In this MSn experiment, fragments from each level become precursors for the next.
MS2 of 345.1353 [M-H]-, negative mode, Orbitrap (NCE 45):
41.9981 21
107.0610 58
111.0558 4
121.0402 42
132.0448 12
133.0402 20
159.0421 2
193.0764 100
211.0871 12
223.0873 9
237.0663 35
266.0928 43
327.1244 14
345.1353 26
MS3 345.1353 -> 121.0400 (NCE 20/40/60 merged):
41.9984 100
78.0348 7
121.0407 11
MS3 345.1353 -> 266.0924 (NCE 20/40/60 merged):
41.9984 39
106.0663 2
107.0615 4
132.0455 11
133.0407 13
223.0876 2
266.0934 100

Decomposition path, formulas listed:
C20H17N4O2- -(C14H12N2O)-> C6H5N2O-
C20H17N4O2- -(C5H5N)-> C15H12N3O2-
Formula:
C20H18N4O2
Translate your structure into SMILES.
Cc1ccnc(NC(=O)c2cccc(NC(=O)c3cccnc3)c2C)c1
